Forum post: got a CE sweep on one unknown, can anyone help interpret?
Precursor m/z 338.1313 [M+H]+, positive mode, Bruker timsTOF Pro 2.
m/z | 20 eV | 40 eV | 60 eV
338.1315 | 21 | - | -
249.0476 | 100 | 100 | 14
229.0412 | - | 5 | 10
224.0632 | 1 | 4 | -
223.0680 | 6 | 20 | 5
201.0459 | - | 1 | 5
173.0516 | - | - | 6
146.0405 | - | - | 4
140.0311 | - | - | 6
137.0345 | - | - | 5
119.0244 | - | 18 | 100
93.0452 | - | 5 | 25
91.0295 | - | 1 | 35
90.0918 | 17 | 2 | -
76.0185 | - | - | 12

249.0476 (C12H7F2N2O2+) rules the low-energy spectrum, and 119.0244 (C6H3N2O+) rules the high-energy one.
Suggest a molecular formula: C16H17F2N3O3. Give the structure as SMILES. CC(CO)N(C)C(=O)Nc1ccnc(Oc2ccc(F)cc2F)c1.
